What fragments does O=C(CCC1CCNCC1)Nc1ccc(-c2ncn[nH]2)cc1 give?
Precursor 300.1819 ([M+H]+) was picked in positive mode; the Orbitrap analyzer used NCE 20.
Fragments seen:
122.096, 5; 140.107, 89; 161.082, 74; 300.181, 100
